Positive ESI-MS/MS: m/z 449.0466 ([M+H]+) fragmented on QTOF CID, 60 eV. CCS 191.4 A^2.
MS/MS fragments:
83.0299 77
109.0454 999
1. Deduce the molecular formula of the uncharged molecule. C17H13ClF4N4O2S
2. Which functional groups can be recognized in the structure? sulfonamide; benzene ring; trifluoromethyl; aryl fluoride; aryl chloride
3. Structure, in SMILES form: Cc1c(NS(=O)(=O)c2ccc(Cl)cc2C(F)(F)F)nnn1Cc1ccccc1F
